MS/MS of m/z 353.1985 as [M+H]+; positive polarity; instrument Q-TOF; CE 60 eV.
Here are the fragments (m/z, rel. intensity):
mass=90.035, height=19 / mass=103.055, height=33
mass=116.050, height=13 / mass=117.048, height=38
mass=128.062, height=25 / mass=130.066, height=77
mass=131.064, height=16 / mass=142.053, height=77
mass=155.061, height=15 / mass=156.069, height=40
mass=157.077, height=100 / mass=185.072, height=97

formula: C20H24N4O2
smiles: Cc1cnn(-c2ccc(C(=O)N3CCC(NC(=O)C4CC4)CC3)cc2)c1
